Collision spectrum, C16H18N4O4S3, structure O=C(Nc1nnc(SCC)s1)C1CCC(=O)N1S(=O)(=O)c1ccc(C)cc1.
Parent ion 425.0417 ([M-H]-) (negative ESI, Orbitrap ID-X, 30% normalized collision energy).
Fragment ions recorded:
5–30 %: [57.9751 / 122.0354 / 160.0000 [C4H6N3S2-] / 179.0025 / 180.0103 / 194.9975 / 196.0051 / 236.0376 [C11H10NO3S-] / 303.0549 / 397.0459 [C15H17N4O3S3-] / 425.0409 [C16H17N4O4S3-]]
> 30 %: [155.0164 [C7H7O2S-] / 241.0213 [C8H9N4OS2-] / 278.0594 / 306.0544 / 335.0270 [C13H11N4O3S2-]]
